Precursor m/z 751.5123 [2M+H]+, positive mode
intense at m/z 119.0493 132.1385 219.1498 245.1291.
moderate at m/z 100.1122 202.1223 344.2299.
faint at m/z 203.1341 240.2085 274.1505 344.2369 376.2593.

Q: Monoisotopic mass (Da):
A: 375.2522
Q: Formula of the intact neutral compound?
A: C21H33N3O3
Q: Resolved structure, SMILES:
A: COC(CNC(=O)NC1CCN(C(=O)c2ccc(C)cc2)CC1)C(C)(C)C
Q: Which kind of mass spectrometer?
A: Bruker timsTOF Pro 2
Q: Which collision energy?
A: 60 eV
Q: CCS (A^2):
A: 288.5
